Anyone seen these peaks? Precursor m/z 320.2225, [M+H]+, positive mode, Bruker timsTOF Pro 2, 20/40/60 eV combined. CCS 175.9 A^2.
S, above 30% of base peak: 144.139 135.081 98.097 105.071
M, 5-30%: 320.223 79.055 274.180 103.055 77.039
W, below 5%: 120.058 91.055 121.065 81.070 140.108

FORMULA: C19H29NO3
SMILES: CCOCC1CCCCN1C(=O)CC(C)c1ccccc1OC
